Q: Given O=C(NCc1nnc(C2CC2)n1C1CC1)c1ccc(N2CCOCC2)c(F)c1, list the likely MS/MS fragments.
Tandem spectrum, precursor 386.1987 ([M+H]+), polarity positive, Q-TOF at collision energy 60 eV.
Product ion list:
Peak m/z, Abundance
208.078, 1.000
109.046, 0.180
180.083, 0.148
136.056, 0.082
137.083, 0.081
124.057, 0.068
164.051, 0.063
122.041, 0.063
152.088, 0.055
138.072, 0.052
116.050, 0.051
136.033, 0.043
CCS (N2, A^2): 202.8
